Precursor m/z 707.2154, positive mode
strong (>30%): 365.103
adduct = [2M+Na]+
formula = C17H15FN4O3
precursor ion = C34H30F2N8NaO6+
smiles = COc1ccc(CC(=O)OCc2nnnn2-c2ccccc2)cc1F
name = (1-phenyl-1H-1,2,3,4-tetrazol-5-yl)methyl 2-(3-fluoro-4-methoxyphenyl)acetate
instrument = Bruker timsTOF Pro 2
collision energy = 20/40/60 eV combined
ccs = 249.9
